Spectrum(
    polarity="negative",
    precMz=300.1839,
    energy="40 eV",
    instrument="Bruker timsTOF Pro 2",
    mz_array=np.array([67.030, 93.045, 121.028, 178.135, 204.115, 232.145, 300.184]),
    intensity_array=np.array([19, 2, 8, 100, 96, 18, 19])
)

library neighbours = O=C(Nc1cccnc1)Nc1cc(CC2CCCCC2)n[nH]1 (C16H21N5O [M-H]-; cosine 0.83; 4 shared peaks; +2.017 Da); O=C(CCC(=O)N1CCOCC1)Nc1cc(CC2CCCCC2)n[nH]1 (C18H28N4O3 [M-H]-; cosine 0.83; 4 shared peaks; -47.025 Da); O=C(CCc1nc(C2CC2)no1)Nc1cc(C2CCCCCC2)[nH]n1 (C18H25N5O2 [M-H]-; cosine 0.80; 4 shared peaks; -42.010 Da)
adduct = [M-H]-
candidate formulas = C8H25ClFN9 (+2.1 ppm), C16H23N5O (+3.0 ppm), C10H25F2N5O3 (-4.5 ppm), C16H31NS2 (+4.6 ppm); 10 CHNOPSFCl formulas within 10 ppm
formula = C16H23N5O
rdbe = 8
smiles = CC(C(=O)Nc1cc(CC2CCCCC2)n[nH]1)n1ccnc1
name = N-[3-(cyclohexylmethyl)-1H-pyrazol-5-yl]-2-(1H-imidazol-1-yl)propanamide
